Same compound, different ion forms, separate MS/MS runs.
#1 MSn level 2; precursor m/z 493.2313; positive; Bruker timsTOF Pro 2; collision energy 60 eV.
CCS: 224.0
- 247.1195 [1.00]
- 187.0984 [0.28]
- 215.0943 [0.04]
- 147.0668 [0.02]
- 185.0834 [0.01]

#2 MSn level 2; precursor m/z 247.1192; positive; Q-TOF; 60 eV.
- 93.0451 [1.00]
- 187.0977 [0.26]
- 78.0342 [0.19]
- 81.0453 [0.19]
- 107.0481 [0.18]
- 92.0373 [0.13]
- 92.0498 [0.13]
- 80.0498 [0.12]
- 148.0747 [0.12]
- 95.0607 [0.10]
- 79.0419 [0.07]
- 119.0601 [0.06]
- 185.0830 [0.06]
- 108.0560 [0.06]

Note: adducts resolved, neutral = 246.1120 from 493.2313 as [2M+H]+; 246.1119 from 247.1192 as [M+H]+.
Formula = C12H14N4O2
Fragments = from the [2M+H]+ precursor, 247.1195 C12H15N4O2+; 215.0943 C11H11N4O+; 187.0984 C10H11N4+
Smiles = COC(=O)C1CCn2c(nnc2-c2ccc[nH]2)C1
Name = methyl 3-(1H-pyrrol-2-yl)-5H,6H,7H,8H-[1,2,4]triazolo[4,3-a]pyridine-7-carboxylate
